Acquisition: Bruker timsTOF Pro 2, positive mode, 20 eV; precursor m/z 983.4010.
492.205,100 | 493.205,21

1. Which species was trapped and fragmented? [2M+H]+
2. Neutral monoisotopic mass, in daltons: 491.1957
3. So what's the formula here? C29H25N5O3
